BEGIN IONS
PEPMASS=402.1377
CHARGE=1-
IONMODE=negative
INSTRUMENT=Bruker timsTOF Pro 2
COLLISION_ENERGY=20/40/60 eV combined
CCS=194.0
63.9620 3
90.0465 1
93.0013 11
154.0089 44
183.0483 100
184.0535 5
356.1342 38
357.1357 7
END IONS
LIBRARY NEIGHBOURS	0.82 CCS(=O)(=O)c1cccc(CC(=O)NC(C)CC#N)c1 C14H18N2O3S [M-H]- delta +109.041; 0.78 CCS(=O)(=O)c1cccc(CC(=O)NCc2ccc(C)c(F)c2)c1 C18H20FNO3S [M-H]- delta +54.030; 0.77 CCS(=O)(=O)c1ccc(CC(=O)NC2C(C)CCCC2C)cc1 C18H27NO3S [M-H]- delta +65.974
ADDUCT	[M+HCOO]-
CANDIDATE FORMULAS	C20H23NO3S (-1.0 ppm), C14H29Cl2N3OS (-3.8 ppm), C15H18F3N5O2 (-4.9 ppm), C12H21F6NO4 (+5.7 ppm), C12H20ClN9O2 (-9.4 ppm); 67 CHNOPSFCl formulas within 10 ppm
FORMULA	C20H23NO3S
FRAGMENTS	356.1342 C20H22NO3S-; 183.0483 C9H11O2S-; 154.0089 C7H6O2S-
SMILES	CCS(=O)(=O)c1cccc(CC(=O)NCc2ccc(C3CC3)cc2)c1
